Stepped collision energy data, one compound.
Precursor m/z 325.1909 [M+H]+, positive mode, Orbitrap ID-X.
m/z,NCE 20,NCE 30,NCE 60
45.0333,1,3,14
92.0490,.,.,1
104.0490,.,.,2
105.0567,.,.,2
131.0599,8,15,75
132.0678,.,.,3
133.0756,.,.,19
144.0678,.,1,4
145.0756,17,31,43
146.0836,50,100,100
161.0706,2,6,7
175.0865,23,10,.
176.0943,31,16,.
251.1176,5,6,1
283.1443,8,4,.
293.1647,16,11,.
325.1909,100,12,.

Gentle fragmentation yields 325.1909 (C20H25N2O2+) as the main ion, while stronger fragmentation makes 146.0836 (C9H10N2+) the main ion.
Question: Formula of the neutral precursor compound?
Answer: C20H24N2O2
Question: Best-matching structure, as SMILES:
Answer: COCn1c(COc2cc(C)ccc2C(C)C)nc2ccccc21
